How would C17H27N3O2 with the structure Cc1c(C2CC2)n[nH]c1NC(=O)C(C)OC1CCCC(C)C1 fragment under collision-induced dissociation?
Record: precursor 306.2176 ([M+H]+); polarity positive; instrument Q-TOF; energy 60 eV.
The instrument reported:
Strong (above 30% of base peak): [97.0644 [C6H9O+], 121.0776 [C7H9N2+], 123.0796 [C8H11O+], 138.1037 [C7H12N3+], 164.1193 [C9H14N3+]]
Medium (5-30%): [77.0398 [C6H5+], 80.0506 [C5H6N+], 94.0661 [C6H8N+], 96.0565 [C4H6N3+], 110.0720 [C5H8N3+], 119.0612 [C7H7N2+], 134.0719 [C7H8N3+], 136.0877 [C7H10N3+], 148.0880 [C8H10N3+]]
Ion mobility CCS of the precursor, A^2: 183.6
